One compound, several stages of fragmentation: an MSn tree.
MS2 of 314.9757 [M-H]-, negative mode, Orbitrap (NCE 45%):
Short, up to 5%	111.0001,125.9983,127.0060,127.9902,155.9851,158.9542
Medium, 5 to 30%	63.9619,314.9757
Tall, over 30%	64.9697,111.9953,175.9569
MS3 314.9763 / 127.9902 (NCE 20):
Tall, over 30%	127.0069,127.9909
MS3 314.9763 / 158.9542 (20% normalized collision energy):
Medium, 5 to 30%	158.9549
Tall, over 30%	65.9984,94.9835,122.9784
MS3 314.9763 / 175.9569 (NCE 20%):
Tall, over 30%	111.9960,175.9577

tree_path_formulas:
C12H9Cl2N2O2S-, minus C7H7ClNO gives C5H2ClNOS-
C12H9Cl2N2O2S-, minus C7H6ClN gives C5H3ClNO2S-
1. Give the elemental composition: C12H10Cl2N2O2S
2. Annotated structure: c1cc(Cl)ccc1CNS(=O)(=O)c1ccc(Cl)nc1
